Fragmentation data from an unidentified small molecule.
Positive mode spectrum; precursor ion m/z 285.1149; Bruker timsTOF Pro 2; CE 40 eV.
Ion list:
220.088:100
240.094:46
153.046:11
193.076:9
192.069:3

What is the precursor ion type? [M+H]+. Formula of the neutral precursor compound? C15H13FN4O. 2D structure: N#Cc1cc(N2CC(F)CC2C(N)=O)nc2ccccc12.
